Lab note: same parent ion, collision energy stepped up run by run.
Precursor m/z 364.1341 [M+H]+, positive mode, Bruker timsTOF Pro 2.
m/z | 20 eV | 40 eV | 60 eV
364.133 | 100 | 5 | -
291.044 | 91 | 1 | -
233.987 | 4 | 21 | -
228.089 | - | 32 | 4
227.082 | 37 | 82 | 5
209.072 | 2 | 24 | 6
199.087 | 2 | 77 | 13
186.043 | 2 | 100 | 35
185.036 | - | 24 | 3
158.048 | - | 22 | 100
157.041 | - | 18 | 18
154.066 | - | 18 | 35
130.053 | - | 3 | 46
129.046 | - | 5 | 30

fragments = 291.044 C13H11N2O4S+, 233.987 C10H4NO4S+, 227.082 C13H11N2O2+, 209.072 C13H9N2O+, 199.087 C12H11N2O+, 186.043 C10H6N2O2+, 185.036 C10H5N2O2+, 157.041 C9H5N2O+
formula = C17H21N3O4S
smiles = C=CCNC(=O)c1cc(O)nc2ccc(S(=O)(=O)N(CC)CC)cc12
